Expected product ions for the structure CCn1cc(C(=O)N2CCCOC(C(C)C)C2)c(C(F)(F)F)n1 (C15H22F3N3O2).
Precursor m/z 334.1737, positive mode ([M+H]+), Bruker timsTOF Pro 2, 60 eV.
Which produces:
strong (>30%): 163.012
medium (5-30%): 87.005 143.006 191.044
weak (<5%): 115.995 120.020
